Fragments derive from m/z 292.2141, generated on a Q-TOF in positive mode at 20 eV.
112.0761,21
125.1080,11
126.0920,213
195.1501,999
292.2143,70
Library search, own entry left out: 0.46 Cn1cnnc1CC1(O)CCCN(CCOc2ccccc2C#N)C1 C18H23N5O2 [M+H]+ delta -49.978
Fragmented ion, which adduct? [M+H]+
Formula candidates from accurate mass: C15H25N5O (+3.1 ppm), C15H33NS2 (+4.7 ppm), C14H29NO5 (+7.7 ppm); 7 CHNOPSFCl formulas within 10 ppm
Empirical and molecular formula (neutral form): C15H25N5O
Fragmentation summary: 195.1501 C11H19N2O+, 126.0920 C7H12NO+
Compound: (2R,3R)-2-cyclopropyl-N-[2-(3-ethyl-4H-1,2,4-triazol-4-yl)ethyl]piperidine-3-carboxamide
Annotation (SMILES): CCc1nncn1CCNC(=O)C1CCCNC1C1CC1
